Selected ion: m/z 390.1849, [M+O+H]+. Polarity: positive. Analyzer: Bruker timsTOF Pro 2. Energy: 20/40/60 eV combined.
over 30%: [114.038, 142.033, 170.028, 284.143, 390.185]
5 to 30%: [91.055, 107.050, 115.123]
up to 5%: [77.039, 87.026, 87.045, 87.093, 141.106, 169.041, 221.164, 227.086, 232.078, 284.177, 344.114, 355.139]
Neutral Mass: 373.1824
Candidate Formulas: C20H27N3O2S (+0.8 ppm), C15H33FNO4PS (-6.7 ppm), C17H28F5NS (-9.5 ppm); 68 CHNOPSFCl formulas within 10 ppm
Formula: C20H27N3O2S
Precursor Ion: C20H28N3O3S+
Diagnostic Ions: 91.055 = benzyl/tropylium; 77.039 = phenyl
Smiles: Cc1c(C)sc(=O)n1CC(=O)N1CCCN(Cc2ccccc2)CC1C
